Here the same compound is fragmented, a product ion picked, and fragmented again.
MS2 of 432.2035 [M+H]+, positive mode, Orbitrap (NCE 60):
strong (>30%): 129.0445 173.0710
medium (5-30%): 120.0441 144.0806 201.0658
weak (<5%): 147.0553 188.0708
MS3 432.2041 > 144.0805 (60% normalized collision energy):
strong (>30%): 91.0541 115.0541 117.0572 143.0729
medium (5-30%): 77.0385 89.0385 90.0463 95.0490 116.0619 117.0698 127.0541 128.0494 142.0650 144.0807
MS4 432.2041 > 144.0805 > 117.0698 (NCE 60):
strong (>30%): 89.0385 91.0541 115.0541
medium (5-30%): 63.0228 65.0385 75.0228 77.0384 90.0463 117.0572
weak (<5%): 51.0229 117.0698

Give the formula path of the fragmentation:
C24H26N5O3+ -(C14H16N4O3)-> C10H10N+ -(CHN)-> C9H9+
Based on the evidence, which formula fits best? C24H25N5O3. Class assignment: Carboxylic acids and derivatives. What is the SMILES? c12ccccc1[nH]cc2CCNC(=O)C(C)NC(=O)C(C)n1cnc2ccccc2c1=O.
